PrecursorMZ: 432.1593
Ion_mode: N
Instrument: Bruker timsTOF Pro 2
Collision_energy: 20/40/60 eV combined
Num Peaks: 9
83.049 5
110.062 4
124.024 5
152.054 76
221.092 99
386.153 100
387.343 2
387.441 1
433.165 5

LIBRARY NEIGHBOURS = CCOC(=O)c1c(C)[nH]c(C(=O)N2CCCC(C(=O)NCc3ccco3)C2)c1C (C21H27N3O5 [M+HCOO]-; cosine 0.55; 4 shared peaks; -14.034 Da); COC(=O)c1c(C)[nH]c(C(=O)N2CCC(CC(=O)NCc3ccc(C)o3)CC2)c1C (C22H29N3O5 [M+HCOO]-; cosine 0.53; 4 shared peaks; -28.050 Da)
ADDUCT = [M+HCOO]-
FORMULA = C20H25N3O3S
FRAGMENTS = 386.153 C20H24N3O3S-; 221.092 C11H13N2O3-; 152.054 C8H10NS-; 110.062 C6H8NO-; 83.049 C5H7O-
NEUTRAL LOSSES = CH2O2 (formic acid from the adduct) to 386.153
GROUPS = amide, piperidine, furan, thiazole
SMILES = O=C(NCCc1nc2c(s1)CCCC2)C1CCN(C(=O)c2ccoc2)CC1
